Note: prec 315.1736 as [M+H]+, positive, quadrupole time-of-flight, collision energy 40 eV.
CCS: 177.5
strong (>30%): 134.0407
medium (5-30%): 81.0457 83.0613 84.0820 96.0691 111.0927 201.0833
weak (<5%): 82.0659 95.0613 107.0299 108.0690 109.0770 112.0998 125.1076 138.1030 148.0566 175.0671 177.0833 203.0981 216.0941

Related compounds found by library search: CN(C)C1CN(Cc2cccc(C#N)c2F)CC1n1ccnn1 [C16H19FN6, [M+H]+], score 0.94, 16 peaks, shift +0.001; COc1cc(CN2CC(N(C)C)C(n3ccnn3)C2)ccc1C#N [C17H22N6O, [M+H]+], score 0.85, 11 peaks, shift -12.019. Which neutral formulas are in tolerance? C13H28F2N2S2 (+0.4 ppm), C16H19FN6 (+2.5 ppm), C15H29ClF2S (+5.3 ppm), C15H23FN2O4 (+6.8 ppm), C17H24F2O3 (-9.6 ppm); 34 CHNOPSFCl formulas within 10 ppm. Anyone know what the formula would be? C16H19FN6. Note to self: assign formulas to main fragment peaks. 201.0833 C12H10FN2+; 177.0833 C10H10FN2+; 134.0407 C8H5FN+; 111.0927 C6H11N2+; 107.0299 C7H4F+; 84.0820 C5H10N+; 83.0613 C4H7N2+; 81.0457 C4H5N2+. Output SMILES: c1cc(C#N)cc(F)c1CN1CC(N(C)C)C(n2ccnn2)C1. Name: 4-{[(3R,4S)-3-(dimethylamino)-4-(1H-1,2,3-triazol-1-yl)pyrrolidin-1-yl]methyl}-3-fluorobenzonitrile.
